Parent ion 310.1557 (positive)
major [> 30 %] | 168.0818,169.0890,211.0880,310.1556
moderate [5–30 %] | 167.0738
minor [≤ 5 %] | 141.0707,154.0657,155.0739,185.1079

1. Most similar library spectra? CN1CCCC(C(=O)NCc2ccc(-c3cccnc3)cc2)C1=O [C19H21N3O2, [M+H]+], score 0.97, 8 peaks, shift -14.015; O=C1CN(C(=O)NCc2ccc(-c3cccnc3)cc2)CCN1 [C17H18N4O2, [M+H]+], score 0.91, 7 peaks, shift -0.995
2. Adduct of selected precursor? [M+H]+
3. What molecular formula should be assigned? C18H19N3O2
4. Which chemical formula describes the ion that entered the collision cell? C18H20N3O2+
5. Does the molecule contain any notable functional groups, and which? amide; lactam; benzene ring; pyridine
6. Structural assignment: O=C1NCCCC1C(=O)NCc1ccc(-c2cccnc2)cc1
7. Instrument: Bruker timsTOF Pro 2
8. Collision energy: stepped 20/40/60 eV
9. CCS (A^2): 187.9
